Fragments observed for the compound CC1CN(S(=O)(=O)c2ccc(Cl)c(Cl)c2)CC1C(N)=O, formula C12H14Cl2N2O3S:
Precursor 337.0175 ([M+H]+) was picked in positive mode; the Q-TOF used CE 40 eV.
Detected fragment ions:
82.065:7
108.984:4
144.961:100
172.967:26
208.923:26
291.996:4
CCS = 171.5
